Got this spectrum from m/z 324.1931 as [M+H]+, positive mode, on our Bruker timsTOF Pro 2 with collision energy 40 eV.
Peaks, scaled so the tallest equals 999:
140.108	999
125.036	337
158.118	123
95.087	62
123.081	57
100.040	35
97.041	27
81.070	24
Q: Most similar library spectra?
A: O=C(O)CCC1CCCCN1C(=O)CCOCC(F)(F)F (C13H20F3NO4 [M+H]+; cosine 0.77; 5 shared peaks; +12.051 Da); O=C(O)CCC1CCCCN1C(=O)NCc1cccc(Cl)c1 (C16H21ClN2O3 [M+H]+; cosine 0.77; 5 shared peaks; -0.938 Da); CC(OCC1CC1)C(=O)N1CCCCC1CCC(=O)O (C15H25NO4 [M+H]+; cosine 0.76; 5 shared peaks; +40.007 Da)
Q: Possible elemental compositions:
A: C19H24F3N (-0.8 ppm), C16H25N3O4 (+4.1 ppm), C16H25F4NO (-4.3 ppm), C10H26N7O3P (+7.3 ppm); 24 CHNOPSFCl formulas within 10 ppm
Q: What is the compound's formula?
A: C16H25N3O4
Q: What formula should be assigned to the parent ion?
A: C16H26N3O4+
Q: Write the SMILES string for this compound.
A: CC(C)c1noc(CCC(=O)N2CCCCC2CCC(=O)O)n1
